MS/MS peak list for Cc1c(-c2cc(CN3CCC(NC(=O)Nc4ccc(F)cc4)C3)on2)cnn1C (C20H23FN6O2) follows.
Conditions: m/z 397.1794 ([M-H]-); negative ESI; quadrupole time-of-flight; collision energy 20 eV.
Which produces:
strong (>30%): 110.041 [C6H5FN-] 286.130 [C14H16N5O2-]
